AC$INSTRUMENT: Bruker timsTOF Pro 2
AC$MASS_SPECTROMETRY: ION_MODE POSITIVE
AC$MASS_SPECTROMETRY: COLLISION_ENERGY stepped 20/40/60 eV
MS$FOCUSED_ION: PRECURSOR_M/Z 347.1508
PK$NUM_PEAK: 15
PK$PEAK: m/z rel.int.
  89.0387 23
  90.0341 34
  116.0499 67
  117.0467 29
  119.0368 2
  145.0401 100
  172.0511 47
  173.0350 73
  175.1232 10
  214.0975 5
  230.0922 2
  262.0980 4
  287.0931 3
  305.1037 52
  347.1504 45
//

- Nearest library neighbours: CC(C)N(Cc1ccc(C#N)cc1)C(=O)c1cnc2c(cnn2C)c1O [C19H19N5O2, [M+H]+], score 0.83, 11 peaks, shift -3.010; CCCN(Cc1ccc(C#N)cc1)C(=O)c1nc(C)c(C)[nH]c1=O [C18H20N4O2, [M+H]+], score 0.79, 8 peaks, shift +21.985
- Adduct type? [M+H]+
- What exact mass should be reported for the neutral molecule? 346.1430
- Which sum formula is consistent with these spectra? C20H18N4O2
- Major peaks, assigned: 305.1037 C17H13N4O2+, 173.0350 C9H5N2O2+, 172.0511 C9H6N3O+, 145.0401 C8H5N2O+, 116.0499 C8H6N+
- Enter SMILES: CC(C)N(Cc1ccc(C#N)cc1)C(=O)c1n[nH]c2ccccc2c1=O
- Name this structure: N-[(4-cyanophenyl)methyl]-4-oxo-N-(propan-2-yl)-1,4-dihydrocinnoline-3-carboxamide
